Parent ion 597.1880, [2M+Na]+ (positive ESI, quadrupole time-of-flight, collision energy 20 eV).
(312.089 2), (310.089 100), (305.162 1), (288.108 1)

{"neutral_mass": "287.0991", "formula": "C13H18FNO3S"}
